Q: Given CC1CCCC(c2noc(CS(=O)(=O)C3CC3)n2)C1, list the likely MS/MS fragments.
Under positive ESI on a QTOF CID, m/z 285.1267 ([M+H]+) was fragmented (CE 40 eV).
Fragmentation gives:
+++ [> 30 %] at m/z 139.123 122.097 95.086 95.061 147.011 97.101 96.068 109.076.
CCS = 167.2
